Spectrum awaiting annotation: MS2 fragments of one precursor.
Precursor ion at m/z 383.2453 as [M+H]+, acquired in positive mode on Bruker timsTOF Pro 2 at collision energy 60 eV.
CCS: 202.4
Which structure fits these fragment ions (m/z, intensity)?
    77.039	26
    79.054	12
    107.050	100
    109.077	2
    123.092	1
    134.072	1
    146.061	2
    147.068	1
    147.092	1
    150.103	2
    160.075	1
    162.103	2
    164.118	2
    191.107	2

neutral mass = 382.2369
precursor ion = C22H31N4O2+
fragments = 107.050 C7H7O+, 79.054 C6H7+, 77.039 C6H5+
diagnostic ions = 77.039 = phenyl
formula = C22H30N4O2
rdbe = 10
groups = lactam, secondary amine, benzene ring, pyrazole
smiles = C1(=O)CCC(NCc2cccc(OC3CCCC3)c2)C(c2cnn(CC)c2)N1
